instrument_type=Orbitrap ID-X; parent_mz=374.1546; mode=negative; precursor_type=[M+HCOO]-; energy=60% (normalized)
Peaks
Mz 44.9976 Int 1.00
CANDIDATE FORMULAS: C18H23N3OS (+0.6 ppm), C17H25ClFNO2 (+1.9 ppm), C15H21F2N3O3 (+3.9 ppm), C17H28ClNOS (-4.9 ppm); 21 CHNOPSFCl formulas within 5 ppm
FORMULA: C18H23N3OS
SMILES: O=C(NCc1ccccc1)NCC(c1ccsc1)N1CCCC1
